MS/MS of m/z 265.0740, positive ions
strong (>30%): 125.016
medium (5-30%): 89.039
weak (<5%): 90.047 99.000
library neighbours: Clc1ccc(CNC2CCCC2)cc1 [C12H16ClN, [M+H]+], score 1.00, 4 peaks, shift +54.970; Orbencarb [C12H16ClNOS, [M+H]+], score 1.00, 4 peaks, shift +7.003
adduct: [M+H]+
formula: C13H13ClN2O2
fragments: 125.016 C7H6Cl+; 89.039 C7H5+
smiles: Cc1nn(Cc2ccc(Cl)cc2)c(C)c1C(=O)O
instrument: Orbitrap ID-X
collision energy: 60% (normalized)
